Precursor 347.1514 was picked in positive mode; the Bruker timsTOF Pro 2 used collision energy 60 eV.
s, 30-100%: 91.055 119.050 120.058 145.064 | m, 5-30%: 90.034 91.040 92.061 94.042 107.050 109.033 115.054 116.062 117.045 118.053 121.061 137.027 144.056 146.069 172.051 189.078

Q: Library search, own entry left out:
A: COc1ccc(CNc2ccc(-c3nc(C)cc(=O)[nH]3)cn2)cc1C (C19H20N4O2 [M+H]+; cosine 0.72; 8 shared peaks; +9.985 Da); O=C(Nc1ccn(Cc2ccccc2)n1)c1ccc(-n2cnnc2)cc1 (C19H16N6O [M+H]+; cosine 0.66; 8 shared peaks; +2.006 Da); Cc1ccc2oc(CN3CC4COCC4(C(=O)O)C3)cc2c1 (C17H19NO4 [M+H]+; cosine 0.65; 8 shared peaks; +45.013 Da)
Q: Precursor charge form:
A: [M+H]+
Q: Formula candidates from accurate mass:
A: C20H18N4O2 (+3.3 ppm), C10H24F2N6OS2 (+5.8 ppm), C11H26N2O8S (+9.1 ppm), C12H26O11 (-9.8 ppm); 70 CHNOPSFCl formulas within 10 ppm
Q: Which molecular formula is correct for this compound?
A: C20H18N4O2
Q: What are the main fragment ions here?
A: 145.064 C10H9O+, 119.050 C8H7O+, 91.055 C7H7+
Q: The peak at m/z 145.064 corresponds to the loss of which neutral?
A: C10H10N4O
Q: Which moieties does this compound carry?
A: amide; benzene ring; alkyne
Q: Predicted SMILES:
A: c1cc(OCC#C)ccc1CCNC(=O)c1cccc(-n2cncn2)c1
Q: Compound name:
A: N-{2-[4-(prop-2-yn-1-yloxy)phenyl]ethyl}-3-(1H-1,2,4-triazol-1-yl)benzamide
